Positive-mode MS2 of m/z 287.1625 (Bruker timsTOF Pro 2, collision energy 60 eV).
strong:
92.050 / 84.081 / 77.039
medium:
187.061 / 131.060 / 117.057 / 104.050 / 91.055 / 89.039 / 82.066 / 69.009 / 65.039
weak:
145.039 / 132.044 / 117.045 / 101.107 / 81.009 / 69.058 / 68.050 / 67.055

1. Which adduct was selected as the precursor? [M+H]+
2. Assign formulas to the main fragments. 187.061 C9H7N4O+, 92.050 C6H6N+, 84.081 C5H10N+, 82.066 C5H8N+, 77.039 C6H5+, 69.009 C2HN2O+, 68.050 C4H6N+, 65.039 C5H5+
3. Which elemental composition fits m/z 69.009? C2HN2O+
4. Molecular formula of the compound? C14H18N6O
5. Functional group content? primary amine, urea, benzene ring, pyrrolidine
6. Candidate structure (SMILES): c1ccc(-n2ncc(NC(=O)N3CCC(N)C3C)n2)cc1
